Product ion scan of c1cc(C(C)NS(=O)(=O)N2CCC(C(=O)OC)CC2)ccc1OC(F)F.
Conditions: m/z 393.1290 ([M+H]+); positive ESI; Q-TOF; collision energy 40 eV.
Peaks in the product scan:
84.081 = 0.06; 103.054 = 0.08; 112.076 = 0.16; 121.065 = 0.37; 123.061 = 0.03; 131.050 = 0.05; 144.103 = 0.56; 163.054 = 0.04; 171.062 = 1.00; 178.054 = 0.35; 180.050 = 0.03; 223.075 = 0.09
